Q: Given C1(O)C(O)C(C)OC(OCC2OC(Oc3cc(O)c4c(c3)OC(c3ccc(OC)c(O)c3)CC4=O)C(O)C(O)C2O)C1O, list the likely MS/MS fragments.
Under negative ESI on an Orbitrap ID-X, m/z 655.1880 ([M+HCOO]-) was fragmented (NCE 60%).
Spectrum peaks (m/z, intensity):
134.037: 24% [C8H6O2-] | 151.003: 54% [C7H3O4-] | 164.011: 100% [C8H4O4-] | 174.031: 22% [C10H6O3-] | 201.018: 23% [C11H5O4-] | 242.057: 41% [C14H10O4-] | 286.047: 41% [C15H10O6-] | 301.071: 67% [C16H13O6-]
